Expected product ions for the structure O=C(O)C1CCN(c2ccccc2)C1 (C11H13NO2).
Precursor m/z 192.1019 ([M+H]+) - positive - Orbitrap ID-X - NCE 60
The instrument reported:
104.049 100
95.049 97
146.096 58
69.033 50
106.065 47
144.080 35
118.065 27
41.038 19
77.038 16
130.065 15
45.033 15
91.054 15
131.073 12
117.057 9
79.054 8
